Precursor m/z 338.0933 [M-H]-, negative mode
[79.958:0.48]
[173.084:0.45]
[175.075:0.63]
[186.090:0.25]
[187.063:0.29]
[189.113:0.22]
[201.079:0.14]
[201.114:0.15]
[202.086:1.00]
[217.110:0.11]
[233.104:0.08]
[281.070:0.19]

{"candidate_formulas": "C13H17N5O4S (+1.3 ppm), C11H19F2N5OS2 (+2.0 ppm), C12H19ClFN3O5 (+2.5 ppm); 73 CHNOPSFCl formulas within 10 ppm", "formula": "C13H17N5O4S", "fragments": "79.958 O3S-", "groups": "sulfonamide, pyridine, pyrimidine", "smiles": "CN(C)c1ccc(NS(=O)(=O)c2cn(C)c(=O)n(C)c2=O)cn1", "instrument": "Bruker timsTOF Pro 2", "collision_energy": "40 eV", "ccs": "180.0"}
